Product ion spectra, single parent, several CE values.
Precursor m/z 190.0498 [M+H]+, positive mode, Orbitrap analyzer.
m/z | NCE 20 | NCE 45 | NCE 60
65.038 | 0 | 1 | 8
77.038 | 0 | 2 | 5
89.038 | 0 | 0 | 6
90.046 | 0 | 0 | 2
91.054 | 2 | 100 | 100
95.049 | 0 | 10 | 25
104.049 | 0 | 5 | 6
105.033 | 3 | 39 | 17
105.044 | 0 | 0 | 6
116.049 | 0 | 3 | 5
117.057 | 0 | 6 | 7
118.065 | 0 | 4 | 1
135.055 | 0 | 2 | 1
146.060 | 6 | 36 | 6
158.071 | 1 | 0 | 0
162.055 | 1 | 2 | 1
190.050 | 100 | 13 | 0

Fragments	146.060 C9H8NO+
Formula	C10H7NO3
Smiles	O=C(O)c1cnc(-c2ccccc2)o1
